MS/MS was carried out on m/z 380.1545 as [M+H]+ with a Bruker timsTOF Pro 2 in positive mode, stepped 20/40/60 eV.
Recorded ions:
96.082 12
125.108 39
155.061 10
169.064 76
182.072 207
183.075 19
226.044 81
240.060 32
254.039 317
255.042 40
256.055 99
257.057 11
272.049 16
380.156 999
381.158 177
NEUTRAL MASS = 379.1467
PRECURSOR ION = C20H22N5OS+
FORMULA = C20H21N5OS
GROUPS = amide, tertiary amine, benzene ring, pyrrolidine, pyrazole, thiazole
SMILES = CN1CC2CN(C(=O)c3csc(-c4cnn(-c5ccccc5)c4)n3)CC2C1
